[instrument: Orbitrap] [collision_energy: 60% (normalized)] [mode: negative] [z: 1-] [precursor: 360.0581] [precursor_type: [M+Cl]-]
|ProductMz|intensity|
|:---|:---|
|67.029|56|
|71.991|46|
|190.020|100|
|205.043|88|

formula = C17H15N3O2S
fragments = 205.043 C10H9N2OS-
groups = methoxy; urea; benzene ring; thiazole
smiles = COc1ccc(-c2csc(NC(=O)Nc3ccccc3)n2)cc1
name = 1-(4-(4-methoxyphenyl)thiazol-2-yl)-3-phenylurea
